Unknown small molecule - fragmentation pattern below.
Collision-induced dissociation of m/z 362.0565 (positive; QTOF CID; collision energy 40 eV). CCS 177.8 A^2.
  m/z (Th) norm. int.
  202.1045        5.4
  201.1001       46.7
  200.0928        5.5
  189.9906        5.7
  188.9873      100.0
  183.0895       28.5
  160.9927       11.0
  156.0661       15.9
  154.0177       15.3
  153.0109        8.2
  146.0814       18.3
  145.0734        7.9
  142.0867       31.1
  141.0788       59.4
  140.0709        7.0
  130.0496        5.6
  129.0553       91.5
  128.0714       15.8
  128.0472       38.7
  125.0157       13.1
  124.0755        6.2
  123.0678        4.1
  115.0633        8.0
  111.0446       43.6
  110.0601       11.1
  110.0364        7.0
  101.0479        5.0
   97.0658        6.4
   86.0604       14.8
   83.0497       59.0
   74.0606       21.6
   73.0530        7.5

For [M+H]+ the neutral molecule weighs 362.0565 - 1.0073 = 361.0492.
How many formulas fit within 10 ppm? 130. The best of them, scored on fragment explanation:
C11H12FN5O6S 0.0 ppm, 99%
C10H18F2N3O3PS2 -0.8 ppm, 100%
C10H14ClF2N3O7 +1.1 ppm, 100%
C12H16N3O6PS -1.4 ppm, 99%
C15H17Cl2NO5 +2.3 ppm, 99%
Tied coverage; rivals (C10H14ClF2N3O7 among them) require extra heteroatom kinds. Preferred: C15H17Cl2NO5, +2.3 ppm, RDBE 7.
Key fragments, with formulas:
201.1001 C9H15NO4+, loss of C6H3Cl2O
188.9873 C8H7Cl2O+, loss of C7H11NO4
141.0788 C7H11NO2+, loss of C8H7Cl2O3
129.0553 C6H9O3+, loss of C9H9Cl2NO2
128.0472 C6H8O3+, loss of C9H10Cl2NO2
111.0446 C6H7O2+, loss of C9H11Cl2NO3
83.0497 C5H7O+, loss of C10H11Cl2NO4
Correct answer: CC(Oc1ccc(Cl)cc1Cl)C(=O)NC1(CC(=O)O)CCOC1 with formula C15H17Cl2NO5
